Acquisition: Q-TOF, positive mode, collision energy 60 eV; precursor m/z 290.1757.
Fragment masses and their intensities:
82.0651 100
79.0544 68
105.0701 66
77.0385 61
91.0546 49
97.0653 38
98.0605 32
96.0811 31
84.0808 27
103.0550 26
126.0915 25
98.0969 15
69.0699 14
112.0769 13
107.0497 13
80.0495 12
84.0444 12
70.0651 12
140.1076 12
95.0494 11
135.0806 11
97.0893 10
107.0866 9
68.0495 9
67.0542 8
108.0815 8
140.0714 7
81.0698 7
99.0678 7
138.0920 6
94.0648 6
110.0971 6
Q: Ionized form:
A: [M+H]+
Q: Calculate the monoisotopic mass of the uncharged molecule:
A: 289.1678
Q: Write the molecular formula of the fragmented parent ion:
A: C17H24NO3+
Q: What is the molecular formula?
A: C17H23NO3
Q: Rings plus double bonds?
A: 7
Q: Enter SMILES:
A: c1(C)cc(C)cc(OCC(=O)N2CCC3(CCOC3)C2)c1
